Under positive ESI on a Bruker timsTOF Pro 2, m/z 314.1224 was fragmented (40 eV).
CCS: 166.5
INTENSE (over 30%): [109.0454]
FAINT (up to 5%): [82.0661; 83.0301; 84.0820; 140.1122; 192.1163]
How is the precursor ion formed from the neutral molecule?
[M+H]+
Formulas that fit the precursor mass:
C15H20FNO3S (+1.1 ppm), C12H21F2NO4S (-2.6 ppm), C12H19ClF3N3O (-5.6 ppm), C14H23Cl2F2N (-7.8 ppm); 38 CHNOPSFCl formulas within 10 ppm
MolecularFormula:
C15H20FNO3S
Notable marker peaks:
109.0454 = fluorobenzyl
Anyone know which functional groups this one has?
sulfonamide; benzene ring; piperidine; aryl fluoride
Can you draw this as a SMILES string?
C=CCOC1CCN(S(=O)(=O)Cc2cccc(F)c2)CC1
